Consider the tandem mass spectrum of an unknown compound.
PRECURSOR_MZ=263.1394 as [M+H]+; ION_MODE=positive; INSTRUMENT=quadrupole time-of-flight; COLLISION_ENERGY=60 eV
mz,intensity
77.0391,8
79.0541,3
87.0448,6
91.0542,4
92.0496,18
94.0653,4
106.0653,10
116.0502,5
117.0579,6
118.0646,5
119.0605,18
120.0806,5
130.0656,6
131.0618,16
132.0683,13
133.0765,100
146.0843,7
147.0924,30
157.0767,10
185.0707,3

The [M+H]+ assignment implies a neutral mass of 263.1394 - 1.0073 = 262.1321 Da.
Accurate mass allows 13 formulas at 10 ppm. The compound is C14H18N2O3 (+1.5 ppm, 7 rings plus double bonds).
Reading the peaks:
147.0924 C9H11N2+, loss of C5H8O3
133.0765 C8H9N2+, loss of C6H10O3
131.0618 C8H7N2+, loss of C6H12O3
119.0605 C7H7N2+, loss of C7H12O3
92.0496 C6H6N+, loss of C8H13NO3
Structural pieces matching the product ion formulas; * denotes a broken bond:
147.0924 *N1CCN(C)c2ccccc21
133.0765 *N1CCN(*)c2ccccc21
131.0618 *N1CCN(*)c2ccccc21
The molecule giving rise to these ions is CN1CCN(C(=O)C2COCCO2)c2ccccc21 (C14H18N2O3).
Isomers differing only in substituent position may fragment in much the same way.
